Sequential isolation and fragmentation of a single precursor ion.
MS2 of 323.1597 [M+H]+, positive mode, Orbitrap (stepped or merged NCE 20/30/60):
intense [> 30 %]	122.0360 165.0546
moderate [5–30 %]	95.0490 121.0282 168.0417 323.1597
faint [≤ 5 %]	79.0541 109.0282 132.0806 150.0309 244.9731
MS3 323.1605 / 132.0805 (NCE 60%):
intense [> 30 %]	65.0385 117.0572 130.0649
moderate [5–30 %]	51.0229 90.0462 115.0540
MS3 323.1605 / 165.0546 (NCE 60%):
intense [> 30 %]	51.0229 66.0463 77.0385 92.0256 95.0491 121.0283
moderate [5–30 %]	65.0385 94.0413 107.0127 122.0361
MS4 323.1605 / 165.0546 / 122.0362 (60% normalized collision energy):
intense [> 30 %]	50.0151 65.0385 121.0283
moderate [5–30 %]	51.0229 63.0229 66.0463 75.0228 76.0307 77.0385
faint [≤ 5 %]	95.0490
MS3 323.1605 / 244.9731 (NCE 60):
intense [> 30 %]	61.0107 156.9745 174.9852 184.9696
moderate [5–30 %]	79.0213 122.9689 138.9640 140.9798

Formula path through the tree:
C16H23N2O5+, minus C7H13NO5 gives C9H10N+
C16H23N2O5+, minus C7H14N2O2 gives C9H9O3+, minus C2H3O gives C7H6O2+
Which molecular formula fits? C16H22N2O5
Proposed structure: COc1cccc(C(=O)N2CCN(C(C)C(=O)O)CC2)c1OC
